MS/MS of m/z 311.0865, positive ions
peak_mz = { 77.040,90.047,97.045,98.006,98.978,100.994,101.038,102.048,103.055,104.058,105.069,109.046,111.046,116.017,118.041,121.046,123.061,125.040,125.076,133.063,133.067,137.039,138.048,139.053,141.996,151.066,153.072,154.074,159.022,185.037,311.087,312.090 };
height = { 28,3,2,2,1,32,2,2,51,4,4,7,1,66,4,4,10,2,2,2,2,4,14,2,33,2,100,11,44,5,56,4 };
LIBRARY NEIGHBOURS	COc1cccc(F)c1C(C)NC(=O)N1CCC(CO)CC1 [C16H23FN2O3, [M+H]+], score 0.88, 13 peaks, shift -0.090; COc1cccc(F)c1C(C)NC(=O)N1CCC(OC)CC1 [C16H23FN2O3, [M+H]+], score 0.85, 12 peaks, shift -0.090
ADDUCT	[M+H]+
FORMULA	C14H15FN2O3S
GROUPS	amide, methoxy, benzene ring, aryl fluoride
SMILES	COc1cc(C(=O)NC(C)c2c(F)cccc2OC)sn1
INSTRUMENT	Bruker timsTOF Pro 2
COLLISION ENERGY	20/40/60 eV combined
CCS	248.4
